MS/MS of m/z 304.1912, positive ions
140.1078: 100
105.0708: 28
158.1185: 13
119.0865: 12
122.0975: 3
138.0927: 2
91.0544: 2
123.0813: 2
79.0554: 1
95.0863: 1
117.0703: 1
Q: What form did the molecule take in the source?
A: [M+H]+
Q: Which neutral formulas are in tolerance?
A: C18H25NO3 (+1.6 ppm), C8H23F2N7O3 (+2.9 ppm), C13H26ClN5O (+4.4 ppm), C12H26N5O2P (+5.0 ppm); 12 CHNOPSFCl formulas within 10 ppm
Q: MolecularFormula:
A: C18H25NO3
Q: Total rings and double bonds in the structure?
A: 7
Q: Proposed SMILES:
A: Cc1ccc(CCC(=O)N2CCCCC2CCC(=O)O)cc1
Q: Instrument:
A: Bruker timsTOF Pro 2
Q: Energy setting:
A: 40 eV
Q: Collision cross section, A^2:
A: 168.8
